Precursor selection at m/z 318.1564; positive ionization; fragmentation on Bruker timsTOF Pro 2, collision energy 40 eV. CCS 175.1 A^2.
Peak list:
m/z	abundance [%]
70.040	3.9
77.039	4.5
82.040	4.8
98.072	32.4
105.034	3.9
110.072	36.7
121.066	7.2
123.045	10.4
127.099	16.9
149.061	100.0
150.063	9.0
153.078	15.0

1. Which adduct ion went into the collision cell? [M+H]+
2. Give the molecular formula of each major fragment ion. 153.078 C6H9N4O+, 149.061 C9H9O2+, 127.099 C5H11N4+, 110.072 C5H8N3+, 98.072 C4H8N3+
3. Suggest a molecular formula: C15H19N5O3
4. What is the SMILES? c1(CNC(=O)NCc2ccc3c(c2)OCCO3)nncn1CC
